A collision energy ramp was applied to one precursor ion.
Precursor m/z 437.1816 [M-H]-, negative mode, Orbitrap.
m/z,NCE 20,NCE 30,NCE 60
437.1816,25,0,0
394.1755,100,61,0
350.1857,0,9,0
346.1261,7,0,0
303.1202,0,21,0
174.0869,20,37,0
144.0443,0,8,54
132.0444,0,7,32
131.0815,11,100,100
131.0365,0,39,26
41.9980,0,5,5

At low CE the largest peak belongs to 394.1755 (C22H24N3O4-); by high CE, 131.0815 (C5H11N2O2-) is largest.
- Main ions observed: 394.1755 C22H24N3O4-, 303.1202 C15H17N3O4-, 174.0869 C6H12N3O3-, 131.0815 C5H11N2O2-
- Proposed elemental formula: C23H26N4O5
- Class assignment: Organic acids and derivatives > Carboxylic acids and derivatives > Amino acids, peptides, and analogues
- Give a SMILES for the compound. NC(=O)NCCCC(NC(=O)Cn1ccc2ccc(OCc3ccccc3)cc21)C(=O)O
- Name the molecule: EiM08-12174
